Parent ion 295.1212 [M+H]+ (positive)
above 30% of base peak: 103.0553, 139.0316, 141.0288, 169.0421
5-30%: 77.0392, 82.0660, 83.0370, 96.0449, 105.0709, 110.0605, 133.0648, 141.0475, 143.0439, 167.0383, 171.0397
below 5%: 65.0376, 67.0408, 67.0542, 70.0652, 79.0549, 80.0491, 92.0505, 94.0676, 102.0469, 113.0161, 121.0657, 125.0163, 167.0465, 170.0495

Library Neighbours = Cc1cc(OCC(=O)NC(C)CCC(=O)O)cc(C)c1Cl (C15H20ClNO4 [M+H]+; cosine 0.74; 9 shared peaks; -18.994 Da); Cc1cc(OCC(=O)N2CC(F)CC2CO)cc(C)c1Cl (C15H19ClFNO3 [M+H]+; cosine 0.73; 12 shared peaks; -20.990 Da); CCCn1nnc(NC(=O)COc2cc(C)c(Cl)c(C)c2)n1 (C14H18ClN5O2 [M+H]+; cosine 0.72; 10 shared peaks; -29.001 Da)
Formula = C15H19ClN2O2
Fragments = 169.0421 C9H10ClO+; 141.0475 C8H10Cl+; 139.0316 C8H8Cl+; 133.0648 C9H9O+; 105.0709 C8H9+; 103.0553 C8H7+; 83.0370 C4H5NO+; 82.0660 C5H8N+
Diagnostic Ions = 77.0392 = phenyl
Groups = amide; secondary amine; benzene ring; piperidine; pyrrolidine; aryl chloride
Smiles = Cc1cc(OCC(=O)NC2C3CNCC32)cc(C)c1Cl
Name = N-[(1R,5S,6R)-3-azabicyclo[3.1.0]hexan-6-yl]-2-(4-chloro-3,5-dimethylphenoxy)acetamide
Instrument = Bruker timsTOF Pro 2
Collision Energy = 40 eV
Ccs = 188.4
